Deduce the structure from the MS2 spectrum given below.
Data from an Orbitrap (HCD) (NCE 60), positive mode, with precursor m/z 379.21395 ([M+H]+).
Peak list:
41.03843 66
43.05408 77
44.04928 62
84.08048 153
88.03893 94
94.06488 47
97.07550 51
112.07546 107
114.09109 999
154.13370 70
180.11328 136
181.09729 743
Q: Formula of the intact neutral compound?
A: C19H27FN4O3
Q: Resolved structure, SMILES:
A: CC(C)C(=O)NCCNC(=O)C1CCCN(C(=O)Nc2ccccc2F)C1
